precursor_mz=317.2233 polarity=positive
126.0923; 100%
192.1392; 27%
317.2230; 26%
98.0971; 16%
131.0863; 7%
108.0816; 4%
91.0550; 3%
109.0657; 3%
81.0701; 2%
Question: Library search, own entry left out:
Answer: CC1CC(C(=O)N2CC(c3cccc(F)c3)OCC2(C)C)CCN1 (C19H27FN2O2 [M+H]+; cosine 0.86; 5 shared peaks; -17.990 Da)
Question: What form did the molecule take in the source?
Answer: [M+H]+
Question: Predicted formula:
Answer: C19H28N2O2
Question: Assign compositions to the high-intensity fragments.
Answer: 192.1392 C12H18NO+, 131.0863 C10H11+, 126.0923 C7H12NO+, 108.0816 C7H10N+, 98.0971 C6H12N+, 91.0550 C7H7+
Question: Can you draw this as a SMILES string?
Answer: O=C(C1CCCNCC1)N1CCOC(CCc2ccccc2)C1
Question: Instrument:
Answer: Bruker timsTOF Pro 2
Question: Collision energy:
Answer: stepped 20/40/60 eV
Question: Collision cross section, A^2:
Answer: 177.2
